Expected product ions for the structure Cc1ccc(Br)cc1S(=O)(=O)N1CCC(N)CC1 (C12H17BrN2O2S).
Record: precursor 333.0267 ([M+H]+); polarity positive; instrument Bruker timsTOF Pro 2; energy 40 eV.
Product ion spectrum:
[89.0389, 5]
[90.0462, 4]
[168.9650, 100]
[196.9716, 8]
[232.9275, 18]
[261.9538, 4]
[316.0006, 2]
Collision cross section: 169.6
